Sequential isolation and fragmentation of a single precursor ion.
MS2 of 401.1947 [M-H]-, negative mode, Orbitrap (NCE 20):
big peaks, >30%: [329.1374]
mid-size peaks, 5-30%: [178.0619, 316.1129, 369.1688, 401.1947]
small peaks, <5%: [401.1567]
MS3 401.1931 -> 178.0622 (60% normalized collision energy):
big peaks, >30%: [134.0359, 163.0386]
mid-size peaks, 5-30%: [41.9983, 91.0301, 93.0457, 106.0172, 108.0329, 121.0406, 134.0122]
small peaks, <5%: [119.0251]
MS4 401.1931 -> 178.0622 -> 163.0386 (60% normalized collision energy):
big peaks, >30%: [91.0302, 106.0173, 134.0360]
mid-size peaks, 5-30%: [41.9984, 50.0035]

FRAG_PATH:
C19H25N6O4- -(C11H17N3O2)-> C8H8N3O2- -(CH3)-> C7H5N3O2-
1. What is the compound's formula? C19H26N6O4
2. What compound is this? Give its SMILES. COCCCn1c(C(=O)NCCCn2ccnc2)cc2c(=O)n(C)c(=O)n(C)c21
